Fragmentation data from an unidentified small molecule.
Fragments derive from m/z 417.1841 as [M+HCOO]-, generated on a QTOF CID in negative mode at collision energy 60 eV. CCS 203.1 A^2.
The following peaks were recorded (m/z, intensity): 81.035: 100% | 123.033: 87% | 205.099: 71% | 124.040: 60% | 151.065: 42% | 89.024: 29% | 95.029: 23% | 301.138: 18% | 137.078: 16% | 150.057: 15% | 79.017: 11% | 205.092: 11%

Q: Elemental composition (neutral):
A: C21H25FN2O3
Q: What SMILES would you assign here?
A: Cc1occc1C(=O)NC1CCN(C(=O)C(C)(C)c2cccc(F)c2)CC1
